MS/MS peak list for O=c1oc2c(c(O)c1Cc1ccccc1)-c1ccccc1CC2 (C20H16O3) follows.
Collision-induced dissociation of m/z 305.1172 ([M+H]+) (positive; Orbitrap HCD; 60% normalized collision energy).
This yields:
strong (>30%): 117.0698 128.0619 129.0697 143.0854 157.0646 173.0597 199.0752 227.0703
medium (5-30%): 43.0178 55.0178 91.0541 115.0542 131.0854 145.0647 153.0698 159.0803 171.0804 181.0647
weak (<5%): 141.0698 155.0854
